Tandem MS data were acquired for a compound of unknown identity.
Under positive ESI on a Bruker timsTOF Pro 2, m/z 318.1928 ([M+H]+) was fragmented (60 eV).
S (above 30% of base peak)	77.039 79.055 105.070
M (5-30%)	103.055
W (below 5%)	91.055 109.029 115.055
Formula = C16H23N5O2
Smiles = COC1(CO)CCN(c2nnnn2Cc2cccc(C)c2)CC1
Name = (4-methoxy-1-{1-[(3-methylphenyl)methyl]-1H-1,2,3,4-tetrazol-5-yl}piperidin-4-yl)methanol
